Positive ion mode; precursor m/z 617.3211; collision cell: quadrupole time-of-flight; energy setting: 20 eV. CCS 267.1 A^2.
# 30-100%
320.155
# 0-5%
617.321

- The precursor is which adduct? [2M+Na]+
- what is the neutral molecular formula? C15H21F2N3O
- Product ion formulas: 320.155 C15H21F2N3NaO+
